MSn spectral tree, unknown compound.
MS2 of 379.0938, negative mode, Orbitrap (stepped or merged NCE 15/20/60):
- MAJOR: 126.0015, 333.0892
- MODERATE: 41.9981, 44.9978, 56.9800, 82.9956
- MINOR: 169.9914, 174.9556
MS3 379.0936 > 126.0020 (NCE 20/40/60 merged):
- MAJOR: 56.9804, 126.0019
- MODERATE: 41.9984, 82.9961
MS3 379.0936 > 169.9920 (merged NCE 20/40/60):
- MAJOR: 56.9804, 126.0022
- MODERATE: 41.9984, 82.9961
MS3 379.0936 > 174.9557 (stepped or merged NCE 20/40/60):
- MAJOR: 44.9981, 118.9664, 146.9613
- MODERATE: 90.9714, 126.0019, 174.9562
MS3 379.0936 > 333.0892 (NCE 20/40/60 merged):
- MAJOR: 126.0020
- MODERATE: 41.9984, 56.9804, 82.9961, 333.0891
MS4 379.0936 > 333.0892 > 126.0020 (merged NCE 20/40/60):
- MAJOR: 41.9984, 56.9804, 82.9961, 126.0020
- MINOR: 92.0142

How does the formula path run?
C15H18F3N2O4S- -(C10H14F3NO3)-> C5H4NOS-
C15H18F3N2O4S- -(CH2O2)-> C14H16F3N2O2S- -(C9H12F3NO)-> C5H4NOS-
Precursor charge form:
[M+HCOO]-
So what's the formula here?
C14H17F3N2O2S
Which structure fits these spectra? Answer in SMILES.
NC(=O)c1ccc(C(=O)NCC2CCC(C(F)(F)F)CC2)s1
